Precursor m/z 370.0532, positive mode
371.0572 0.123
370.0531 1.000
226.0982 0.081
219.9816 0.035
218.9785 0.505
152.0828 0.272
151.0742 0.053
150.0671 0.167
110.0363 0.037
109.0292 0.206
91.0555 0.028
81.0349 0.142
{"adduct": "[M+H]+", "formula": "C14H15N3O5S2", "smiles": "Cc1cc(=O)n2c(n1)N(S(=O)(=O)c1ccccc1S(C)(=O)=O)CC2", "instrument": "Bruker timsTOF Pro 2", "collision_energy": "20/40/60 eV combined", "ccs": "173.0"}
